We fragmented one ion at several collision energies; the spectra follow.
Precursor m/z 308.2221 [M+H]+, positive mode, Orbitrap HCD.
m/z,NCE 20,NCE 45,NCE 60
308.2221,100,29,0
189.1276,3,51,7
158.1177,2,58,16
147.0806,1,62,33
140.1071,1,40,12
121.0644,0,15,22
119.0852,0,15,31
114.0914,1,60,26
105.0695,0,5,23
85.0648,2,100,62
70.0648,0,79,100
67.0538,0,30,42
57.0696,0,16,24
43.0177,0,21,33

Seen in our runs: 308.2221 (C18H30NO3+) tops the low-energy scan, 70.0648 (C4H8N+) tops the high-energy scan.
What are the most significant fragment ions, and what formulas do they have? 189.1276 C13H17O+; 158.1177 C8H16NO2+; 147.0806 C10H11O+; 140.1071 C8H14NO+; 121.0644 C8H9O+; 119.0852 C9H11+; 114.0914 C6H12NO+; 105.0695 C8H9+. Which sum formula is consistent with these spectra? C18H29NO3. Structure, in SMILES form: c1(C)ccc(C(C)C)c(OCC(O)CNCC2CCCO2)c1.
